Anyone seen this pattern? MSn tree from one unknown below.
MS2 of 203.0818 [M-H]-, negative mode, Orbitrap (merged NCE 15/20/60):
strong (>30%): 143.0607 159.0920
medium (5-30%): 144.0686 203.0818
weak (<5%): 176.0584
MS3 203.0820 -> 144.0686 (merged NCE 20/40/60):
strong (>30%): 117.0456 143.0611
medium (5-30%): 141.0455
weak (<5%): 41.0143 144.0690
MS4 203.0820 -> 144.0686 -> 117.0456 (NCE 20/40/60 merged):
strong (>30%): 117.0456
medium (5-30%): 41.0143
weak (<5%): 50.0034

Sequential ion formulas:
C11H11N2O2- -(C2H3O2)-> C9H8N2- -(C2H3)-> C7H5N2-
Question: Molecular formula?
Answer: C11H12N2O2
Question: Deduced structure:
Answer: CCc1nc2ccccc2n1CC(=O)O
